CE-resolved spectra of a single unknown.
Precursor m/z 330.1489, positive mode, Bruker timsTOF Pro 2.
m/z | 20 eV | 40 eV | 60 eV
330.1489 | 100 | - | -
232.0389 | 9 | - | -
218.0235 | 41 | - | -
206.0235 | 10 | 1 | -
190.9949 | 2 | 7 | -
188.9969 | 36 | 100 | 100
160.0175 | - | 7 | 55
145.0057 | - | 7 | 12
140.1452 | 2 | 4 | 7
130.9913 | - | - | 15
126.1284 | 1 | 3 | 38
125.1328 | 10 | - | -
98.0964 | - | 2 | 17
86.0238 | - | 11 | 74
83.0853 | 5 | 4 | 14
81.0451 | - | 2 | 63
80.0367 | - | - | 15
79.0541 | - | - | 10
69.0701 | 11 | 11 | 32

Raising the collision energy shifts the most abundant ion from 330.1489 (C14H24N3O4S+) to 188.9969 (C5H5N2O4S+).
Adduct	[M+H]+
Formula	C14H23N3O4S
Smiles	CC1(C)CCC(C)(C)N(S(=O)(=O)c2cnn(CC(=O)O)c2)C1
Name	2-{4-[(2,2,5,5-tetramethylpiperidin-1-yl)sulfonyl]-1H-pyrazol-1-yl}acetic acid
